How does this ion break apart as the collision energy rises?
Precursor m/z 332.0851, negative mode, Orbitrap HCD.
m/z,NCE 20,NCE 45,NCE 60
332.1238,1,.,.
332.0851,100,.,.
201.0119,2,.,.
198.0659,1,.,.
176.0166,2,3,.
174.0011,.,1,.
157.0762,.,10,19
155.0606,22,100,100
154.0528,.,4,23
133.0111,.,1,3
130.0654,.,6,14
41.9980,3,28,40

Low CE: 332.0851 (C19H14N3OS-) most intense. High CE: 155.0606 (C10H7N2-) most intense.
Question: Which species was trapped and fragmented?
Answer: [M-H]-
Question: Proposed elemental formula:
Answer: C19H15N3OS
Question: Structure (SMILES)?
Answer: c1(C=NNC(=O)c2csc3ccccc23)c(C)[nH]c2ccccc12
